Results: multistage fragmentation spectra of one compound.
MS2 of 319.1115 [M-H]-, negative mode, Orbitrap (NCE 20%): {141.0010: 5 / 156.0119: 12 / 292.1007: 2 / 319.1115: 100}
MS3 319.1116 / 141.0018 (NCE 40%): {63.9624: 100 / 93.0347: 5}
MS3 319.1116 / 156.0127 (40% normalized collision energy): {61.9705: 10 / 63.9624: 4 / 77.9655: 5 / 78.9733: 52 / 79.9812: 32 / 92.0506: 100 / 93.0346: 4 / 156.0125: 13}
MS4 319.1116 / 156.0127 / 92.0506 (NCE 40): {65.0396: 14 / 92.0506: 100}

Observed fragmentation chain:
C16H19N2O3S-, minus C10H14N2O gives C6H5O2S-
C16H19N2O3S-, minus C10H13NO gives C6H6NO2S-, minus O2S gives C6H6N-
{"formula": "C16H20N2O3S", "smiles": "Cc1c(C2CCCCC2)noc1NS(=O)(=O)c1ccccc1"}
